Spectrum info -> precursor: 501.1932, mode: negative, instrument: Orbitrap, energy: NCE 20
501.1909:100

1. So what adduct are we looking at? [M-H]-
2. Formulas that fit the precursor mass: C31H26N4O3 (0.0 ppm), C25H31ClF4N2O2 (-1.1 ppm), C22H34F4O6S (-1.5 ppm), C15H34F3N4O9P (-2.1 ppm), C21H33F3O10 (-4.2 ppm); 165 CHNOPSFCl formulas within 5 ppm
3. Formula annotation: C31H26N4O3
4. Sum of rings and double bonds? 21
